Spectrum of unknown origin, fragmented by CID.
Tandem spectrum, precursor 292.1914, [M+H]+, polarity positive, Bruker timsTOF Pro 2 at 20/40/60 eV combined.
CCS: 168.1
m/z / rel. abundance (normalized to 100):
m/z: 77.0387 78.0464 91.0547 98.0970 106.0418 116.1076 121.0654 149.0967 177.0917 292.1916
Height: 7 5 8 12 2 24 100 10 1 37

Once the [M+H]+ adduct is accounted for, M = 292.1914 - 1.0073 = 291.1841 Da.
Tolerance 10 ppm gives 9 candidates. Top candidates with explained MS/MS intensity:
C10H25N7OS 0.0 ppm, 24%
C17H25NO3 +2.3 ppm, 100%
C12H26ClN5O +5.3 ppm, 22%
C11H26N5O2P +5.9 ppm, 24%
C10H22FN7O2 +7.6 ppm, 26%
The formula C17H25NO3 best accounts for the observed fragments, at +2.3 ppm and RDBE 6.
Assign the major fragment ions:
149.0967 C10H13O+, loss of C7H13NO2
121.0654 C8H9O+, loss of C9H17NO2; methoxybenzyl
116.1076 C6H14NO+, loss of C11H12O2
98.0970 C6H12N+, loss of C11H14O3
91.0547 C7H7+, loss of C10H19NO3; benzyl/tropylium
78.0464 C6H6+, loss of C11H20NO3
77.0387 C6H5+, loss of C11H21NO3; phenyl
These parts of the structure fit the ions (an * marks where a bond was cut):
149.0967 *C(C)Cc1ccc(OC)cc1
121.0654 *Cc1ccc(OC)cc1
116.1076 *N1CCC(O)CC1C
98.0970 *C1CCN(*)C(C)C1
Answer: rac-1-[(2R,4R)-4-hydroxy-2-methylpiperidin-1-yl]-3-(4-methoxyphenyl)-2-methylpropan-1-one; C17H25NO3; COc1ccc(CC(C)C(=O)N2CCC(O)CC2C)cc1
